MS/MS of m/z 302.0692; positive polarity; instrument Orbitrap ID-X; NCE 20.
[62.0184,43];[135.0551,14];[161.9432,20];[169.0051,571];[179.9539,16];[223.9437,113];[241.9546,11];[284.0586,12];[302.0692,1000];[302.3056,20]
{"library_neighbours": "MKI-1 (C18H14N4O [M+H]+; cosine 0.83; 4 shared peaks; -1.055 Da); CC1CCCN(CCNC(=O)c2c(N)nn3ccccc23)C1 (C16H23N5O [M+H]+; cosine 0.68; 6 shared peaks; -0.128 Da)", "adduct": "[M+H]+", "candidate_formulas": "C15H12ClN3O2 (+0.4 ppm), C8H12ClN9S (-1.9 ppm), C7H16ClN5O4S (+2.6 ppm), C11H13FN3O4P (-2.8 ppm), C10H13Cl2N7 (+3.2 ppm); 22 CHNOPSFCl formulas within 5 ppm", "formula": "C15H12ClN3O2", "smiles": "COc1ccc(Cl)cc1C(=O)Nc1nc2ccccc2[nH]1"}
